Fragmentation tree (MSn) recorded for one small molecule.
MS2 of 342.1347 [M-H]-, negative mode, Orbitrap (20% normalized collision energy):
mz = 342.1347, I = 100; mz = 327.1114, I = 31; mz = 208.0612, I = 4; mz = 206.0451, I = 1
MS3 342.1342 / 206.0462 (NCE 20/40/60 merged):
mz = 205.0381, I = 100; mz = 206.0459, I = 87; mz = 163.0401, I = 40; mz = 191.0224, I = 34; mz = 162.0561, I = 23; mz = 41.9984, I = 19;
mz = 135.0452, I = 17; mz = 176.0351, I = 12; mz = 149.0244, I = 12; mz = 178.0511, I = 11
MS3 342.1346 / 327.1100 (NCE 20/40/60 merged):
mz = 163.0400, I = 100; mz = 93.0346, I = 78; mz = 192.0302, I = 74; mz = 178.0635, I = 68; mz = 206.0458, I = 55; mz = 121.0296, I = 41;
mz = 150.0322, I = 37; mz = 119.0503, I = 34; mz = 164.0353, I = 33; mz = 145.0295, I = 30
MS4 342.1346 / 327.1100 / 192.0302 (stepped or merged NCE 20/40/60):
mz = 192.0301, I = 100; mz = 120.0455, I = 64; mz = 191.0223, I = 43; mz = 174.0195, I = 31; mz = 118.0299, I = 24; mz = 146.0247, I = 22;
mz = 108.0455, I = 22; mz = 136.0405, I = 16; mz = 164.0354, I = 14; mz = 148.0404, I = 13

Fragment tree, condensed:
C19H20NO5-, minus C9H12O gives C10H8NO4-
C19H20NO5-, minus CH3 gives C18H17NO5-
1. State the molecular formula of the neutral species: C19H21NO5
2. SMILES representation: COc1cc(C=CC(=O)NCCc2ccc(O)cc2)cc(OC)c1O
3. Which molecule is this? N-Trans-Sinapoyltyramine
